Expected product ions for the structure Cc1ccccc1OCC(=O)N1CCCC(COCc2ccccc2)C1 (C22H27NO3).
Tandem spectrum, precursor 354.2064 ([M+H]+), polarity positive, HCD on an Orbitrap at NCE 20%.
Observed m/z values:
91.0536 = 608
98.0956 = 20
114.0906 = 56
116.1063 = 231
126.0907 = 21
128.1062 = 44
156.1012 = 67
157.1090 = 42
211.1113 = 39
262.1433 = 33
276.1589 = 24
354.2057 = 999
